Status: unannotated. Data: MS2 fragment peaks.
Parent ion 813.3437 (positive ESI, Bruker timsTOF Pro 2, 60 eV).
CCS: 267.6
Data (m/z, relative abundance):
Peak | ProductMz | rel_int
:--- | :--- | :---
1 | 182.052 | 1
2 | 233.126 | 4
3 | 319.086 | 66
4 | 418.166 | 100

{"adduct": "[2M+Na]+", "formula": "C18H23F2N5O3", "smiles": "Cc1nn(C)c(OCC2CCCCO2)c1C(=O)NCc1nccc(C(F)F)n1", "name": "N-{[4-(difluoromethyl)pyrimidin-2-yl]methyl}-1,3-dimethyl-5-[(oxan-2-yl)methoxy]-1H-pyrazole-4-carboxamide"}
